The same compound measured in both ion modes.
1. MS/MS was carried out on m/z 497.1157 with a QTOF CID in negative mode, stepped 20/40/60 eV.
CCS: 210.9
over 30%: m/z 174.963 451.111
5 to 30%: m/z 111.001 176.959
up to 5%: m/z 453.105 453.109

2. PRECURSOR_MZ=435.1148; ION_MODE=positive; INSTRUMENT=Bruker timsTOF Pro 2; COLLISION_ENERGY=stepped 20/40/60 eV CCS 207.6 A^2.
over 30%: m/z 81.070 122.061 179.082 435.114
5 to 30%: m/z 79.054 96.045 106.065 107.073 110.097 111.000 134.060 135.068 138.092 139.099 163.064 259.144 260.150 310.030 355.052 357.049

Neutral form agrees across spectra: 452.1175 from 497.1157 as [M+HCOO]-; 452.1181 from 435.1148 as [M+H-H2O]+.
formula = C21H25ClN2O5S
fragments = from the [M+HCOO]- precursor, 451.111 C21H24ClN2O5S-; 174.963 C6H4ClO2S-; 111.001 C6H4Cl-
smiles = CN(c1ccc(OCC(=O)NC2CCC(O)CC2)cc1)S(=O)(=O)c1ccc(Cl)cc1
